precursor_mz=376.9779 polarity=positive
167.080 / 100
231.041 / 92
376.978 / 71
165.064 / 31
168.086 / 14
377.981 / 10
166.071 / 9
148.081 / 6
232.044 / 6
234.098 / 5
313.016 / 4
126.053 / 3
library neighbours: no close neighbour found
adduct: [M+H]+
formula: C10H12BrF3N2O3S
fragments: 231.041 C6H10F3N2O2S+, 167.080 C6H10F3N2+, 165.064 C6H8F3N2+, 148.081 C6H10F2N2+, 126.053 C4H7F3N+
groups: tertiary amine; sulfonamide; piperazine; furan; trifluoromethyl; aryl bromide
smiles: O=S(=O)(c1ccc(Br)o1)N1CCN(CC(F)(F)F)CC1
instrument: Bruker timsTOF Pro 2
collision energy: 20 eV
ccs: 168.5
